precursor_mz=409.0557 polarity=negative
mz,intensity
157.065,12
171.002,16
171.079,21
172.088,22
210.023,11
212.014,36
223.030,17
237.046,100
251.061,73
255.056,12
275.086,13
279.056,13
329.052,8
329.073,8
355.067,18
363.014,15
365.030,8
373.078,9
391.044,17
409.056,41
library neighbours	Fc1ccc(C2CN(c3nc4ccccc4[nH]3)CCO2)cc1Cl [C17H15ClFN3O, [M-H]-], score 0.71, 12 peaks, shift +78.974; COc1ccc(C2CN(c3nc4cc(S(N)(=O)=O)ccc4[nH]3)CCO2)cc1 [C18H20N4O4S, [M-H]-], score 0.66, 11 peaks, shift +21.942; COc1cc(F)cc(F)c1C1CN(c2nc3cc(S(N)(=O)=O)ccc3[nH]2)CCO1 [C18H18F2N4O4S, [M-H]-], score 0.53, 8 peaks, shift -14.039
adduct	[M-H]-
candidate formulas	C17H16ClFN4O3S (+3.4 ppm), C10H20Cl2N4O9 (+5.5 ppm), C28H8F2N2 (-6.3 ppm); 265 CHNOPSFCl formulas within 10 ppm
formula	C17H16ClFN4O3S
fragments	391.044 C17H13ClFN4O2S-, 355.067 C17H12FN4O2S-, 251.061 C10H11N4O2S-, 172.088 C10H10N3-, 171.002 C8H5ClFO-
neutral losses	H2O (water) to 391.044
smiles	C1(c2ccc(F)cc2Cl)CN(c2nc3cc(S(N)(=O)=O)ccc3[nH]2)CCO1
name	2-[2-(2-chloro-4-fluorophenyl)morpholin-4-yl]-1H-1,3-benzodiazole-5-sulfonamide
instrument	Bruker timsTOF Pro 2
collision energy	40 eV
ccs	197.3
